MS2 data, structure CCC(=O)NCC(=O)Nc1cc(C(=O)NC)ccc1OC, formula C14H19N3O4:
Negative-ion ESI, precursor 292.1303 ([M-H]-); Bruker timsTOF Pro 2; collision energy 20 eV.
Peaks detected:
| m/z | rel. int. |
|---|---|
| 112.0380 | 51 |
| 164.0587 | 51 |
| 179.0814 | 80 |
| 191.0438 | 15 |
| 236.1013 | 100 |
| 292.1300 | 93 |
CCS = 191.9
